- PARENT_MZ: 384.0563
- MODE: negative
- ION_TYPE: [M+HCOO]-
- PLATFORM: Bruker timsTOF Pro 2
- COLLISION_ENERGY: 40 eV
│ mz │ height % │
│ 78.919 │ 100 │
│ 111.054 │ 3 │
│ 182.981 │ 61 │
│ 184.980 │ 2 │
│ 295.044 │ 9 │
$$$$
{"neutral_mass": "339.0582", "formula": "C14H18BrN3O2", "fragments": "295.044 C13H16BrN2O-, 182.981 C8H8Br-, 78.919 Br-", "diagnostic_ions": "78.919 = bromide", "groups": "amide, urea, benzene ring, pyrrolidine, aryl bromide", "smiles": "Cc1cc(Br)ccc1CC(=O)NC1CCN(C(N)=O)C1"}
